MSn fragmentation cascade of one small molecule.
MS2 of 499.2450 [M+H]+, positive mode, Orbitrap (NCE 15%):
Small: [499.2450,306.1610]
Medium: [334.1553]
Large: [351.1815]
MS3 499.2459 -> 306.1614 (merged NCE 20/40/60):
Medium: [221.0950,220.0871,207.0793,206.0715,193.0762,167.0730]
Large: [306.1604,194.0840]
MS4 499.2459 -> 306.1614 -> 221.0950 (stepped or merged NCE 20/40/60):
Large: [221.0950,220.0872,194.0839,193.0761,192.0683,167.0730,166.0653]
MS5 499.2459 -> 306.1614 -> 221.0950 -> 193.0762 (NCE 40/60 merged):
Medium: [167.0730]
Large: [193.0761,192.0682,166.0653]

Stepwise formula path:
C28H31N6O3+ -(C9H11N3O2)-> C19H20N3O+
Q: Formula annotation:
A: C28H30N6O3
Q: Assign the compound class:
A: Benzodiazepines / 1,4-benzodiazepines
Q: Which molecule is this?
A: Sograzepide
Q: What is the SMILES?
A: CNc1cccc(NC(=O)NC2N=C(c3ccccn3)c3ccccc3N(CC(=O)C(C)(C)C)C2=O)c1
